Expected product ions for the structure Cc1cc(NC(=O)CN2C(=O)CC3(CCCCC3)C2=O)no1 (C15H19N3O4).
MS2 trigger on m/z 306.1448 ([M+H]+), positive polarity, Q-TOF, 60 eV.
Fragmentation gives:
[95.086,1000]
[81.070,229]
[79.055,192]
[109.102,143]
[123.081,119]
[109.066,114]
[93.071,110]
[91.055,91]
[110.097,70]
[77.039,66]
[99.056,62]
[67.055,49]
[107.086,39]
[152.108,37]
[107.050,31]
[105.071,30]
[134.098,25]
[124.113,21]
[95.050,21]
